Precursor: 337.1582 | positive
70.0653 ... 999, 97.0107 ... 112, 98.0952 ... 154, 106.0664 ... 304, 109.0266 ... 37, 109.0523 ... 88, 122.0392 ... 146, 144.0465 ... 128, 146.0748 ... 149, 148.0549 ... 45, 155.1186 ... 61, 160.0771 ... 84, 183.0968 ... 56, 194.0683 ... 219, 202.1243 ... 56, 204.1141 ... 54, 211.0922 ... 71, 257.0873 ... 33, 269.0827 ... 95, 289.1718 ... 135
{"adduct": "[M+H]+", "formula": "C17H24N2O3S", "fragments": "194.0683 C9H10N2O3+; 106.0664 C7H8N+; 70.0653 C4H8N+", "diagnostic_ions": "70.0653 = pyrrolinium (proline/pyrrolidine immonium)", "name": "N-[(1R,2R)-2-hydroxycyclohexyl]-1-[2-(thiophen-2-yl)acetyl]pyrrolidine-2-carboxamide", "smiles": "OC1CCCCC1NC(=O)C1CCCN1C(=O)Cc1cccs1", "instrument": "Bruker timsTOF Pro 2", "collision_energy": "40 eV", "ccs": "176.2"}
